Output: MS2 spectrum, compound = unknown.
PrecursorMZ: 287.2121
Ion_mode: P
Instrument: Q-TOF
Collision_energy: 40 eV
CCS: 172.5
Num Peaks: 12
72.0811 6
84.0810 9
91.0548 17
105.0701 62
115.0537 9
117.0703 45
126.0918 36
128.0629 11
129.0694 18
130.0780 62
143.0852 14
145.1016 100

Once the [M+H]+ adduct is accounted for, M = 287.2121 - 1.0073 = 286.2048 Da.
With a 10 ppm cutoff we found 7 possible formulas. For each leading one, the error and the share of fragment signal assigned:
C18H26N2O +1.1 ppm, 100%
C8H24F2N8O +2.5 ppm, 12%
C15H27FN2O2 -2.9 ppm, 13%
C11H23FN8 +6.5 ppm, 52%
Since C18H26N2O explains more fragment intensity than any rival, it was chosen (+1.1 ppm, RDBE 7).
Sub-formulas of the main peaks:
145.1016 C11H13+, loss of C7H14N2O
130.0780 C10H10+, loss of C8H17N2O
129.0694 C10H9+, loss of C8H18N2O
126.0918 C7H12NO+, loss of C11H15N
117.0703 C9H9+, loss of C9H18N2O
105.0701 C8H9+, loss of C10H18N2O
91.0548 C7H7+, loss of C11H20N2O; benzyl/tropylium
Proposed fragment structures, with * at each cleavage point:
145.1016 *C1CC(c2ccccc2C)C1
130.0780 *c1ccccc1C1CC(*)C1
129.0694 *c1ccccc1C1CC(*)C1
126.0918 *C1CCC(=O)NC1(C)C
The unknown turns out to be 6,6-dimethyl-5-{[3-(2-methylphenyl)cyclobutyl]amino}piperidin-2-one; its formula is C18H26N2O and its SMILES is Cc1ccccc1C1CC(NC2CCC(=O)NC2(C)C)C1.
